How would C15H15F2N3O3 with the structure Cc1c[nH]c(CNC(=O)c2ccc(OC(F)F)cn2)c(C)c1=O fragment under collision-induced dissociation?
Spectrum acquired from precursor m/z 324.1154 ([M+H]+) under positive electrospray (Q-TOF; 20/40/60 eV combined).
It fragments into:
ABUNDANT: 324.117 [C15H16F2N3O3+] 136.076 [C8H10NO+]
LESS ABUNDANT: 108.081 [C7H10N+] 144.026 [C6H4F2NO+] 93.058 [C6H7N+]
LOW ABUNDANCE: 306.105 [C15H14F2N3O2+] 91.055 94.029 [C5H4NO+]
CCS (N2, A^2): 175.9
